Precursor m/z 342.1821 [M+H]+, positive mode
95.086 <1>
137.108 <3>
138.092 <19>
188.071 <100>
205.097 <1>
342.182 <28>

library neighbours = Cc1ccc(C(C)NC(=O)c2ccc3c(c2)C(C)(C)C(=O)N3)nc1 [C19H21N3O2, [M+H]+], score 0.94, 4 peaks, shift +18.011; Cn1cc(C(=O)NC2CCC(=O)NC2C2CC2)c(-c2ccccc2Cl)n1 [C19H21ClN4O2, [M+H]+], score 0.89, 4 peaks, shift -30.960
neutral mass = 341.1739
formula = C19H23N3O3
smiles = CC1(C)CC(c2noc(-c3ccc(N4CCCC4=O)cc3)n2)CCO1
name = 1-{4-[3-(2,2-dimethyloxan-4-yl)-1,2,4-oxadiazol-5-yl]phenyl}pyrrolidin-2-one
instrument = Bruker timsTOF Pro 2
collision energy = 20 eV
ccs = 186.4
